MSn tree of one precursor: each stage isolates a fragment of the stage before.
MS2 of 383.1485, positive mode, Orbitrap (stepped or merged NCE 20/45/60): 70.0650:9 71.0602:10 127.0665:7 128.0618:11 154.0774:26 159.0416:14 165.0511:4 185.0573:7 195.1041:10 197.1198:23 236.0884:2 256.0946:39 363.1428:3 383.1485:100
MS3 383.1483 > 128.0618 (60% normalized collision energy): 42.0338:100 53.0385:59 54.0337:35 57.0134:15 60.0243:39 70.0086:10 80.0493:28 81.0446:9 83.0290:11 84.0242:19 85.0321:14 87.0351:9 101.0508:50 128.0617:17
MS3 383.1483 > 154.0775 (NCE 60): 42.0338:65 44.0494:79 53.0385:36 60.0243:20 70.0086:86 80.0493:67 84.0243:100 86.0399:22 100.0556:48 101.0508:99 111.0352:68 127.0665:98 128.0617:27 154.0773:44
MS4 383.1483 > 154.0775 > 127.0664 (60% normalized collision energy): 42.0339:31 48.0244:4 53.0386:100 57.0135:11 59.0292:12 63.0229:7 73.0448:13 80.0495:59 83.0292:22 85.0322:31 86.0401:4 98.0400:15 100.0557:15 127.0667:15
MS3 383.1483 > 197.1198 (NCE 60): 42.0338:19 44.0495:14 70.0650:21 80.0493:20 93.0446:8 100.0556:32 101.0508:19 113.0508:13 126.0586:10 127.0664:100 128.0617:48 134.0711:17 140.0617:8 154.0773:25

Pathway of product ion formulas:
C18H19F4N4O+ -(C13H12F3NO)-> C5H7FN3+
C18H19F4N4O+ -(C11H10F3NO)-> C7H9FN3+ -(CHN)-> C6H8FN2+
C18H19F4N4O+ -(C9H5F3O)-> C9H14FN4+
Which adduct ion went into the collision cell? [M+H]+. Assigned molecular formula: C18H18F4N4O. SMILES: Cc1ncnc(N2CCN(C(=O)Cc3cccc(C(F)(F)F)c3)CC2)c1F. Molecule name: 1-[4-(5-fluoro-6-methylpyrimidin-4-yl)piperazin-1-yl]-2-[3-(trifluoromethyl)phenyl]ethan-1-one.
